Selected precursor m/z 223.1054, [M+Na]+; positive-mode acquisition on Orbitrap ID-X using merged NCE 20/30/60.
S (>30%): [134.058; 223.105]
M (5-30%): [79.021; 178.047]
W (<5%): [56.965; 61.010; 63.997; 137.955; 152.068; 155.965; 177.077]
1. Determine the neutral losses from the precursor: C2H7N (dimethylamine or ethylamine) to 178.047
2. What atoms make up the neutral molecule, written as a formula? C9H16N2O3
3. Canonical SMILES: CN(C)C(=O)N1CCCC(C(=O)O)C1
